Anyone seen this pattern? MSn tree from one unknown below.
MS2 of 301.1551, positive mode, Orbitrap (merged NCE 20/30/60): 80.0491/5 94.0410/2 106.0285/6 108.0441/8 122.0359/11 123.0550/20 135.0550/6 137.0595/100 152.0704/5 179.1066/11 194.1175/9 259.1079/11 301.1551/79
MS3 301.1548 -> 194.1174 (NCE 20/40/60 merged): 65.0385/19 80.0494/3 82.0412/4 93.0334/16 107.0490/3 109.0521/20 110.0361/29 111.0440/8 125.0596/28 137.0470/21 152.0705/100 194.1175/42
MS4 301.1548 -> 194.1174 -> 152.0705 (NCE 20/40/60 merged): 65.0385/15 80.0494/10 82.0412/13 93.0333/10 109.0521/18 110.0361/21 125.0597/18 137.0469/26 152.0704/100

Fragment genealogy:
C17H21N2O3+ -(C6H5NO)-> C11H16NO2+ -(C3H6)-> C8H10NO2+
Q: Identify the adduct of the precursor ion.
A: [M+H]+
Q: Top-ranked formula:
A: C17H20N2O3
Q: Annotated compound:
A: N-(3-methoxy-4-propoxybenzyl)nicotinamide
Q: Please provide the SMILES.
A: CCCOc1ccc(CNC(=O)c2cccnc2)cc1OC
